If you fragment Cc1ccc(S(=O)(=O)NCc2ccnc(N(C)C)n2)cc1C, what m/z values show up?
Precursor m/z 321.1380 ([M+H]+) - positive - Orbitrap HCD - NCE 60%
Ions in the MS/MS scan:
81.0445 = 24
105.0697 = 22
123.0797 = 9
133.0758 = 10
135.0789 = 15
137.0820 = 34
151.0977 = 32
152.1055 = 100
